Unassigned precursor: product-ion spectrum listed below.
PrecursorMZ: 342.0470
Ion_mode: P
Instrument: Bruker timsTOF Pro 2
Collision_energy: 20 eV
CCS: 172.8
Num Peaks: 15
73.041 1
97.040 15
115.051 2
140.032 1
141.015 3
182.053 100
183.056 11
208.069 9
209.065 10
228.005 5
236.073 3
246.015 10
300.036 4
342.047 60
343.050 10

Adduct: [M+H]+
Formula: C12H9F2N5O3S
Rdbe: 10
Groups: sulfone, benzene ring, aryl fluoride
Smiles: Cc1nc(CS(=O)(=O)c2nc(-c3cc(F)cc(F)c3)n[nH]2)no1
Name: 3-({[3-(3,5-difluorophenyl)-1H-1,2,4-triazol-5-yl]sulfonyl}methyl)-5-methyl-1,2,4-oxadiazole
